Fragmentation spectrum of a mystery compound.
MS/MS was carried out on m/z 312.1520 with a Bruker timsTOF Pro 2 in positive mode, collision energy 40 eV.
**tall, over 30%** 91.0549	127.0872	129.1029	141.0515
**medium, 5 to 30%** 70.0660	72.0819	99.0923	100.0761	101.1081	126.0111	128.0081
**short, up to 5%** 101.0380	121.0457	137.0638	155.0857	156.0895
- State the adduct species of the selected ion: [M+H]+
- Assigned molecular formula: C15H19F2N3O2
- Identify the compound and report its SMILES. CC1CN(C(=O)NCc2ccc(C(F)F)cc2)CC(=O)N1C
- Compound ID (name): N-{[4-(difluoromethyl)phenyl]methyl}-3,4-dimethyl-5-oxopiperazine-1-carboxamide
